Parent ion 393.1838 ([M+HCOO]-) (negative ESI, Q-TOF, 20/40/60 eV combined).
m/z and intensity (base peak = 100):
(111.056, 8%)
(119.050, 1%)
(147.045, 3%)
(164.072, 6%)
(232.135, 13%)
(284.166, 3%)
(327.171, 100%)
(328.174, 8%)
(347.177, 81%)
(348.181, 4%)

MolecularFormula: C19H25FN2O3
Structure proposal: C1CCC(Oc2cccc(CCC(=O)N3CC(F)CC3C(N)=O)c2)C1
